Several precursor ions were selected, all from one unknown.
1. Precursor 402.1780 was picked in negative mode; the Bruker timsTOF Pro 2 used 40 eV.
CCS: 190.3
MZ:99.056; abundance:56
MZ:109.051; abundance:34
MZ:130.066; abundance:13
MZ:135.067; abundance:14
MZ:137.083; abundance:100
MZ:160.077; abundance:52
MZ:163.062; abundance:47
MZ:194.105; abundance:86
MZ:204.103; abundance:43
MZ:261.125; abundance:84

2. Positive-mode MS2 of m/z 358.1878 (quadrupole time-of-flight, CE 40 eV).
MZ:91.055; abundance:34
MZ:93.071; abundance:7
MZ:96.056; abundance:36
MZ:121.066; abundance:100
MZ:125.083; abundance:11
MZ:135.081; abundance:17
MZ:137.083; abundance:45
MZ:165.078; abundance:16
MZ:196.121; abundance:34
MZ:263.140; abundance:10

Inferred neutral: 357.1798 from 402.1780 as [M+HCOO]-; 357.1805 from 358.1878 as [M+H]+
Formula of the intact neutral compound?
C18H23N5O3
Exercise: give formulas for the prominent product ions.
from the [M+HCOO]- precursor, 261.125 C14H17N2O3-, 194.105 C8H12N5O-, 160.077 C10H10NO-, 137.083 C6H9N4-, 99.056 C4H7N2O-
Please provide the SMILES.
CNC(=O)C1Cn2c(C)nnc2CN1C(=O)CCc1ccccc1OC
Any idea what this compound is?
7-[3-(2-methoxyphenyl)propanoyl]-N,3-dimethyl-5H,6H,7H,8H-[1,2,4]triazolo[4,3-a]pyrazine-6-carboxamide
